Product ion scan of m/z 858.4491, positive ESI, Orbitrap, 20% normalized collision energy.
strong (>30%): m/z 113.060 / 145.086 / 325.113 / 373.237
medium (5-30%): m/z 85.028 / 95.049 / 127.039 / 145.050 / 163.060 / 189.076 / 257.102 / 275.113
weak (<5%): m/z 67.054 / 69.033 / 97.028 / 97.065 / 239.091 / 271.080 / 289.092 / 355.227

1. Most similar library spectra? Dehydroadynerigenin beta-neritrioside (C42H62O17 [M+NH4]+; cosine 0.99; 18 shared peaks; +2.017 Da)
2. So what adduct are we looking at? [M+NH4]+
3. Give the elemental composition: C42H64O17
4. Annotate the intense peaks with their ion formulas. 373.237 C23H33O4+, 145.086 C7H13O3+, 113.060 C6H9O2+
5. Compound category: Organooxygen compounds / Carbohydrates and carbohydrate conjugates
6. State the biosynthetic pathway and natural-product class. Terpenoids / Steroids
7. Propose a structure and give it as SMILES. C1(O)C(O)C(CO)OC(OCC2OC(OC3C(C)OC(OC4CCC5(C)C(CCC67CCC(C8=CC(=O)OC8)C(C)(CCC65)C7=O)C4)CC3OC)C(O)C(O)C2O)C1O
8. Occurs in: Nerium oleander
